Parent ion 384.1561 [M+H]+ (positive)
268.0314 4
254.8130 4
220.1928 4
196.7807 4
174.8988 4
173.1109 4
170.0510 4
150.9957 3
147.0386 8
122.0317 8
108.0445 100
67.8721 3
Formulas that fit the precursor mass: C20H21N3O5 (+1.8 ppm), C18H26FN3OS2 (-3.4 ppm), C12H26ClN7O3S (-4.7 ppm), C20H24ClF2NO2 (+6.4 ppm), C14H26ClN3O7 (+7.6 ppm); 100 CHNOPSFCl formulas within 10 ppm
Molecular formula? C20H21N3O5
Any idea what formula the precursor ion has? C20H22N3O5+
Canonical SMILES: COc1ccnc(C(=O)Nc2ccc(C(=O)N3CCC(C(=O)O)CC3)cc2)c1
Instrument: Bruker timsTOF Pro 2
Collision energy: 60 eV
CCS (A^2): 222.6
